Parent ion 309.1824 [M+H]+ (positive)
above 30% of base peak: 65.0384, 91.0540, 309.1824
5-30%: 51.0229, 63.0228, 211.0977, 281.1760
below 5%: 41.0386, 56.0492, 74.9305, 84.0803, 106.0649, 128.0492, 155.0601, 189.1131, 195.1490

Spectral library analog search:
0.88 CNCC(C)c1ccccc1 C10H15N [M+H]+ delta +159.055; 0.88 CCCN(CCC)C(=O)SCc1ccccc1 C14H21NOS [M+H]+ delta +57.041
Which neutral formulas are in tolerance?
C17H20N6 (+0.6 ppm), C9H24N8O2S (+2.7 ppm), C14H21FN6O (-3.1 ppm), C16H30ClFS (+3.4 ppm); 12 CHNOPSFCl formulas within 5 ppm
Based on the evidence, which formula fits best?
C17H20N6
What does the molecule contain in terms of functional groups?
benzene ring, piperidine, pyrimidine
Which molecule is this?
3H-[1,2,3]Triazolo[4,5-d]pyrimidine, 7-(4-methyl-1-piperidinyl)-3-(phenylmethyl)-
Report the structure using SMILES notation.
CC1CCN(c2ncnc3c2nnn3Cc2ccccc2)CC1
Instrument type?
Orbitrap ID-X, MSn scans merged into one pseudo-MS2
CE:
merged NCE 20/40/45/60
